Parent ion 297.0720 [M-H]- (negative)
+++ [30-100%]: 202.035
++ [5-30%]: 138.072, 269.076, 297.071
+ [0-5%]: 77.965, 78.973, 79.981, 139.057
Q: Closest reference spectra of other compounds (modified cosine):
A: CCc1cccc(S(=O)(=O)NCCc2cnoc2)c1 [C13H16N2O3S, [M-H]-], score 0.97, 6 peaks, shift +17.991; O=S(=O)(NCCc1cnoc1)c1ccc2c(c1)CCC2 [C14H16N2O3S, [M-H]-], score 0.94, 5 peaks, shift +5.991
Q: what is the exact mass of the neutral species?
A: 298.0787
Q: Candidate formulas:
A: C11H9F3N6O (+0.9 ppm), C7H14F4N2O6 (+1.6 ppm), C13H15FN2O3S (+1.8 ppm), C11H20FO4PS (-3.8 ppm), C14H16FO4P (+7.6 ppm); 52 CHNOPSFCl formulas within 10 ppm
Q: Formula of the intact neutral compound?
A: C13H15FN2O3S
Q: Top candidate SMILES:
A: Cc1cc(S(=O)(=O)NCCc2cnoc2)cc(C)c1F
Q: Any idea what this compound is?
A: 4-fluoro-3,5-dimethyl-N-[2-(1,2-oxazol-4-yl)ethyl]benzene-1-sulfonamide
Q: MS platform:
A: Bruker timsTOF Pro 2
Q: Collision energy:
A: stepped 20/40/60 eV
Q: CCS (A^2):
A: 162.8
